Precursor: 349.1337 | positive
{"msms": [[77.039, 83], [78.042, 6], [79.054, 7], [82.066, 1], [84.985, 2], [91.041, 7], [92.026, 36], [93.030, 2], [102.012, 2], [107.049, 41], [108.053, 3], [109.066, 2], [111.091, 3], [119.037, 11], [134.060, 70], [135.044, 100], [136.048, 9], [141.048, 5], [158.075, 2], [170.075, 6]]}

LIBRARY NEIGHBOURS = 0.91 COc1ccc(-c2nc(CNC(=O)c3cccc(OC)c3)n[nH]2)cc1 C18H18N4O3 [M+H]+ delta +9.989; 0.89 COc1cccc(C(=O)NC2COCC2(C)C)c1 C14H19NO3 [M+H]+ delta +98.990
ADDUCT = [M+H]+
NEUTRAL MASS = 348.1256
CANDIDATE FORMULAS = C11H24O12 (-1.0 ppm), C16H20N4O3S (+2.3 ppm), C15H23Cl2FN4 (-5.6 ppm), C17H21N2O4P (+7.3 ppm); 86 CHNOPSFCl formulas within 10 ppm
FORMULA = C16H20N4O3S
SMILES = COc1ccc(C(=O)NC(=O)CSc2n[nH]c(C(C)(C)C)n2)cc1
NAME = N-{2-[(5-tert-butyl-1H-1,2,4-triazol-3-yl)sulfanyl]acetyl}-4-methoxybenzamide
INSTRUMENT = Bruker timsTOF Pro 2
COLLISION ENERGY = 60 eV
CCS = 187.8
